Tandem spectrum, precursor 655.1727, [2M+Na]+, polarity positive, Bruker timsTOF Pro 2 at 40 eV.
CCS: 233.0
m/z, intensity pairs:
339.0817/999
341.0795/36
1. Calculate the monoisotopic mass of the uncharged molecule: 316.0915
2. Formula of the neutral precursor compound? C13H20N2O3S2
3. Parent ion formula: C26H40N4NaO6S4+
